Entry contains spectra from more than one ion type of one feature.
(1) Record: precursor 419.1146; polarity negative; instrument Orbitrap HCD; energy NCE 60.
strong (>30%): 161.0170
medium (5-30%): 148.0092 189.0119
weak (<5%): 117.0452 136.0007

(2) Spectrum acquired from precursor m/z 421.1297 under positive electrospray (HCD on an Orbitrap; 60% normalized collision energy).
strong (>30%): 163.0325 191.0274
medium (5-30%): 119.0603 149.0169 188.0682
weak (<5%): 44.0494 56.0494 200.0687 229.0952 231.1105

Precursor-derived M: 420.1219 from 419.1146 as [M-H]-; 420.1224 from 421.1297 as [M+H]+.
1. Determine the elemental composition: C20H19F3N4OS
2. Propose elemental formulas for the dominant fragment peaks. from the [M+H]+ precursor, 191.0274 C9H7N2OS+, 188.0682 C9H9F3N+, 163.0325 C8H7N2S+, 149.0169 C7H5N2S+, 119.0603 C7H7N2+
3. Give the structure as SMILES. c1ccc(C(F)(F)F)cc1N1CCN(C(=O)CSc2nc3ccccc3[nH]2)CC1
4. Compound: 2-[(2-oxo-2-{4-[3-(trifluoromethyl)phenyl]-1-piperazinyl}ethyl)sulfanyl]-1H-benzimidazole
